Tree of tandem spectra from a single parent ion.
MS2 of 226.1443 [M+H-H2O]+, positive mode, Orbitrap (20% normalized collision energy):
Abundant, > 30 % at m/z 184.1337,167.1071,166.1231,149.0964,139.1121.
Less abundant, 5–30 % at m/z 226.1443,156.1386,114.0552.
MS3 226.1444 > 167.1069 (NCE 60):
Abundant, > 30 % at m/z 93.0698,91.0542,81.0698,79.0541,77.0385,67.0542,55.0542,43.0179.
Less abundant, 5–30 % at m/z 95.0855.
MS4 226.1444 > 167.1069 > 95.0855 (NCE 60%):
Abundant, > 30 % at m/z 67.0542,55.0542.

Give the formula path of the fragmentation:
C12H20NO3+ -(C2H5NO)-> C10H15O2+ -(C3H4O2)-> C7H11+
1. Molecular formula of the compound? C12H21NO4
2. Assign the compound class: Fatty acids and conjugates
3. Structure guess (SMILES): CC(=O)NC(C)C(=O)CCCCC(C)C(=O)O
